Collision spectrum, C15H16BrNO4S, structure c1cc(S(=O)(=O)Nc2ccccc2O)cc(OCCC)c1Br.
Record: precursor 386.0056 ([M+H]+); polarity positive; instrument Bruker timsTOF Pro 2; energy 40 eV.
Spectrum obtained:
Tall (above 30% of base peak)	109.0527
Medium (5-30%)	80.0499 108.0445 170.9443 186.9390
Short (below 5%)	142.9500
Ion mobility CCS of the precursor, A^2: 184.7
